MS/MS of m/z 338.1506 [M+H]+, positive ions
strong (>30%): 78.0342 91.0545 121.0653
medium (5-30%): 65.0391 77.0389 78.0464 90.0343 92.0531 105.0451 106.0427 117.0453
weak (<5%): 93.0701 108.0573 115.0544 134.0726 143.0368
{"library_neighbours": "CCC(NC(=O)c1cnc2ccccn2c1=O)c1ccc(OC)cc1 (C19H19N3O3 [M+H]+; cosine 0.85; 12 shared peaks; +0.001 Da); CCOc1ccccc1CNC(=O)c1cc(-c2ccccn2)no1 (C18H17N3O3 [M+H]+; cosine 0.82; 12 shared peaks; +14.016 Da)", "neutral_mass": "337.1426", "candidate_formulas": "C19H19N3O3 (+2.0 ppm), C18H24ClNO3 (-3.4 ppm), C19H19F4N (-6.0 ppm); 49 CHNOPSFCl formulas within 10 ppm", "formula": "C19H19N3O3", "fragments": "121.0653 C8H9O+; 105.0451 C6H5N2+; 91.0545 C7H7+; 78.0342 C5H4N+; 77.0389 C6H5+", "rdbe": "12", "groups": "amide, methoxy, benzene ring, pyridine", "smiles": "COc1cccc(CC(C)NC(=O)c2cc(-c3ccccn3)no2)c1", "name": "N-[1-(3-methoxyphenyl)propan-2-yl]-3-(pyridin-2-yl)-1,2-oxazole-5-carboxamide", "instrument": "Bruker timsTOF Pro 2", "collision_energy": "60 eV", "ccs": "181.9"}
